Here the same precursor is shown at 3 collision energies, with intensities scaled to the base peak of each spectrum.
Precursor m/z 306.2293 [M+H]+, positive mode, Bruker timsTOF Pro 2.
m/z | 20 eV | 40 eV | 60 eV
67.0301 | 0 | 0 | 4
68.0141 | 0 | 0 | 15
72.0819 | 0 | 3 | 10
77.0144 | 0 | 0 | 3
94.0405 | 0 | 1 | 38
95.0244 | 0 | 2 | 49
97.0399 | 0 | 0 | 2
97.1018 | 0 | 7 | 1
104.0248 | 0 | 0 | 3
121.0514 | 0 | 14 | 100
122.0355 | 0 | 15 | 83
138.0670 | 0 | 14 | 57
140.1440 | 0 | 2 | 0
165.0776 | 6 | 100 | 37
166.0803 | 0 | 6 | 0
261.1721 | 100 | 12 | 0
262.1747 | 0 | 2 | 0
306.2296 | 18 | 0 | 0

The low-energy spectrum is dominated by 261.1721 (C14H21N4O+), the high-energy spectrum by 121.0514 (C5H5N4+).
FRAGMENTS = 261.1721 C14H21N4O+; 165.0776 C7H9N4O+; 122.0355 C5H4N3O+; 121.0514 C5H5N4+; 94.0405 C4H4N3+
FORMULA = C16H27N5O
NAME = 4-amino-N-(cyclohexylmethyl)-N-[2-(dimethylamino)ethyl]pyrimidine-5-carboxamide
SMILES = CN(C)CCN(CC1CCCCC1)C(=O)c1cncnc1N
